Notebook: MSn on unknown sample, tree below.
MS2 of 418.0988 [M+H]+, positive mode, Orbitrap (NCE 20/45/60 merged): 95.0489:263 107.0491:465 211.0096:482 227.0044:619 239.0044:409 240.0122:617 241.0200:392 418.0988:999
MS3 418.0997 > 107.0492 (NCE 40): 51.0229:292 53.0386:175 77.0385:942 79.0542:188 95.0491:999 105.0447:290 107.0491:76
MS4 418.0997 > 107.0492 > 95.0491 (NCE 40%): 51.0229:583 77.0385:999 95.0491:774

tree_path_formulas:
C20H21ClN3O3S+ -(C13H14ClN3O2S)-> C7H7O+ -(C)-> C6H7O+
- Formula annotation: C20H20ClN3O3S
- Can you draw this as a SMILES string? COc1ccc(Cl)c2sc(N3CCN(C(=O)COc4ccccc4)CC3)nc12
